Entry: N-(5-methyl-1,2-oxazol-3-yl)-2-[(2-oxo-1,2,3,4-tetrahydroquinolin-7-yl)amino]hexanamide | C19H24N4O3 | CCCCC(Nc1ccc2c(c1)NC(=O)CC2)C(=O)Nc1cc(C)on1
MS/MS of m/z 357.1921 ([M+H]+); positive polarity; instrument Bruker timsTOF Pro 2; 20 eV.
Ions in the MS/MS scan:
(99.056 3) C4H7N2O+, (231.150 100) C14H19N2O+, (241.134 2) C15H17N2O+, (259.145 19) C15H19N2O2+
Ion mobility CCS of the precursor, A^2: 193.8
